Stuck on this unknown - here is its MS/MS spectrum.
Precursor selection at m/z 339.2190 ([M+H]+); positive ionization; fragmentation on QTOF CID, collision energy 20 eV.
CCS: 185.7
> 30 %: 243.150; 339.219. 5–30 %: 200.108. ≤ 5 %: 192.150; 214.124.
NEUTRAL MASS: 338.2107
PRECURSOR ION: C20H27N4O+
FRAGMENTS: 243.150 C15H19N2O+, 200.108 C13H14NO+
FORMULA: C20H26N4O
RDBE: 10
GROUPS: methoxy, tertiary amine, benzene ring, indole, piperidine, pyrazole
SMILES: COc1ccc2[nH]cc(C3CCN(CCc4ccnn4C)CC3)c2c1
